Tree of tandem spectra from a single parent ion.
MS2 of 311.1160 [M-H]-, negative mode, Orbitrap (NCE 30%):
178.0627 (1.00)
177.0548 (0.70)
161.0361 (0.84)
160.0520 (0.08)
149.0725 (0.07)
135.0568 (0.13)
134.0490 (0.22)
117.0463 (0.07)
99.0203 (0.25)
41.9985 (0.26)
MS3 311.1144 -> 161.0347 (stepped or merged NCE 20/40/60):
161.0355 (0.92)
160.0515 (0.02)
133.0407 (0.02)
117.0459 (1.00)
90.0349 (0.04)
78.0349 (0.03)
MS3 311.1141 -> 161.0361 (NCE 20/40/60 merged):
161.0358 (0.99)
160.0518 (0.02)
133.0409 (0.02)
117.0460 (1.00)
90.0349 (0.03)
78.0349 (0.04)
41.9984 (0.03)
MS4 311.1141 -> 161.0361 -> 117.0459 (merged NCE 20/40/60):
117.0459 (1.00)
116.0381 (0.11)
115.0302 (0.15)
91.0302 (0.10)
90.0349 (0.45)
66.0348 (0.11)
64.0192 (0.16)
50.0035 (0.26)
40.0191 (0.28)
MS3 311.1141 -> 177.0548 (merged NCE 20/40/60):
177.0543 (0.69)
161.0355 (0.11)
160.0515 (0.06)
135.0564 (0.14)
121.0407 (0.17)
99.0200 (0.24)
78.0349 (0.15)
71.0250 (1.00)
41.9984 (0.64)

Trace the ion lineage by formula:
C16H15N4O3- -(C8H10N2O)-> C8H5N2O2- -(CO2)-> C7H5N2-
{"formula": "C16H16N4O3", "smiles": "COc1ccc(C=NNC(=O)CNC(=O)c2ccncc2)cc1"}
